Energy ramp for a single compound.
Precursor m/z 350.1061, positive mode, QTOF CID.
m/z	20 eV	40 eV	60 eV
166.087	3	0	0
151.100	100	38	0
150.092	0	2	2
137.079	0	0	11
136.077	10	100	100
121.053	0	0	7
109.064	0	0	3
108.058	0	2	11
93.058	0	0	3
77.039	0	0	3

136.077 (C8H10NO+) becomes the base peak at high energy, while 151.100 (C9H13NO+) holds that role at low energy.
{"adduct": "[M+H]+", "formula": "C17H19NO5S", "smiles": "CCN(c1cccc(OC)c1)S(=O)(=O)c1ccc(CC(=O)O)cc1", "name": "2-{4-[ethyl(3-methoxyphenyl)sulfamoyl]phenyl}acetic acid"}
